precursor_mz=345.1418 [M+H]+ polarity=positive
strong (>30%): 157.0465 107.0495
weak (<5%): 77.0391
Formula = C19H18F2N2O2
Diagnostic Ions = 107.0495 = hydroxybenzyl
Smiles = CN(Cc1ccc(OC(F)F)cc1)C(=O)NCC#Cc1ccccc1
Instrument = Bruker timsTOF Pro 2
Collision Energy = 40 eV
Ccs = 186.3
